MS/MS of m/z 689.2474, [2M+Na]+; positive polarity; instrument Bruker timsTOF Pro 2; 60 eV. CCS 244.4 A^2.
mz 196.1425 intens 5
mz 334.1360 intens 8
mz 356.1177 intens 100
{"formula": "C17H17F2N3O2", "fragments": "356.1177 C17H17F2N3NaO2+"}
